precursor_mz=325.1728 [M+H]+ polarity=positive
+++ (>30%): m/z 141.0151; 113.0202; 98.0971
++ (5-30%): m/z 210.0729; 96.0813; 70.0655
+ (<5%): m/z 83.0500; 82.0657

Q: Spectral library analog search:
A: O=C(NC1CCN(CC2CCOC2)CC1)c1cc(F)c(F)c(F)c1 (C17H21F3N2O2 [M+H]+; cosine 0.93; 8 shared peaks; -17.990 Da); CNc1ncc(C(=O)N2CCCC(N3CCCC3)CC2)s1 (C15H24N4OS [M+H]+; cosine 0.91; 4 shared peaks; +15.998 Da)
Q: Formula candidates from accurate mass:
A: C17H22F2N2O2 (+1.8 ppm), C16H27ClF2O2 (-3.8 ppm), C12H23ClF2N6 (+4.5 ppm), C12H22F6N2O (+5.8 ppm), C11H25ClN6O3 (-6.6 ppm); 31 CHNOPSFCl formulas within 10 ppm
Q: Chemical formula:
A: C17H22F2N2O2
Q: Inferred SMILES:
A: O=C(NC1CCN(CC2CCOC2)CC1)c1cc(F)cc(F)c1
Q: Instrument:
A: Bruker timsTOF Pro 2
Q: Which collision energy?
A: 60 eV
Q: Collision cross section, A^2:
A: 177.0
